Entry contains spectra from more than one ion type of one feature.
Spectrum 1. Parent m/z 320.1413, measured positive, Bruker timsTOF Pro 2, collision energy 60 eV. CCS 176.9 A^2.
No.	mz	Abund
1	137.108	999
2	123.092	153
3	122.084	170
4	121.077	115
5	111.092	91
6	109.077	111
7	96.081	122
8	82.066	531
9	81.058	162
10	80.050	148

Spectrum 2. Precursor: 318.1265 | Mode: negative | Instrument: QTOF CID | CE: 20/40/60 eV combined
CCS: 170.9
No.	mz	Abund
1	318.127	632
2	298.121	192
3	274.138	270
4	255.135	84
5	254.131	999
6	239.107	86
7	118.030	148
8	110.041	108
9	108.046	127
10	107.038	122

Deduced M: 319.1340 from 320.1413 as [M+H]+; 319.1338 from 318.1265 as [M-H]-.
Q: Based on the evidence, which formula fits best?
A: C16H18FN3O3
Q: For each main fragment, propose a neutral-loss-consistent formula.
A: from the [M+H]+ precursor, 137.108 C8H13N2+; 123.092 C7H11N2+; 122.084 C7H10N2+; 111.092 C6H11N2+
Q: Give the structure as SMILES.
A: Cc1nn(C)c(C)c1C(C)C(=O)Nc1cc(C(=O)O)ccc1F
